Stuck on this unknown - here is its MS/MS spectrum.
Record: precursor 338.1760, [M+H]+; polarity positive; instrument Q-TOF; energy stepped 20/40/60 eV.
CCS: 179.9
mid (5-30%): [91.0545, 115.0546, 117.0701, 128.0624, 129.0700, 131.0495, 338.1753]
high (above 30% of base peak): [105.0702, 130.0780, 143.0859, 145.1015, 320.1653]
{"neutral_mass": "337.1678", "fragments": "320.1653 C21H22NO2+, 145.1015 C11H13+, 143.0859 C11H11+, 131.0495 C9H7O+, 130.0780 C10H10+, 129.0700 C10H9+, 128.0624 C10H8+, 105.0702 C8H9+", "formula": "C21H23NO3", "smiles": "Cc1cccc(CC2CN(C(=O)CC(C(=O)O)c3ccccc3)C2)c1"}
